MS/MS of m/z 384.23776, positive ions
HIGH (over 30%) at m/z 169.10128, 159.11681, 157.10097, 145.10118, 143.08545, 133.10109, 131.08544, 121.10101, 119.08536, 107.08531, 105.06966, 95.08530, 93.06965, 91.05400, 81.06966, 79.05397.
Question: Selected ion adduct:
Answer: [M+NH4]+
Question: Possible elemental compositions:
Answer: C20H30O6 (-0.8 ppm), C13H27FN6O5 (+3.4 ppm), C13H27F5N4O2 (-4.0 ppm); 21 CHNOPSFCl formulas within 5 ppm
Question: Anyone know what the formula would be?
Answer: C20H30O6
Question: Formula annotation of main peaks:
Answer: 119.08536 C9H11+, 107.08531 C8H11+, 105.06966 C8H9+
Question: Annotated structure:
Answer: CC1CCC2(C)C(CC(O)C(O)C23CO3)C1(C)CCC1=CC(O)OC1=O
Question: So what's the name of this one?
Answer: challenge-230
Question: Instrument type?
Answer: Orbitrap ID-X
Question: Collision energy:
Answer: NCE 60
